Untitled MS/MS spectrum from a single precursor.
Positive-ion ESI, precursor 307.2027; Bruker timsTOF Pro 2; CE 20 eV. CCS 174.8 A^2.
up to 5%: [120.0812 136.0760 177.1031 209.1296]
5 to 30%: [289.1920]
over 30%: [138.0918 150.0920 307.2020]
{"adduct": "[M+H]+", "formula": "C17H26N2O3", "rdbe": "6", "smiles": "O=C(CC1(O)CCCCC1)NCc1c(C)cc(C)nc1OC"}
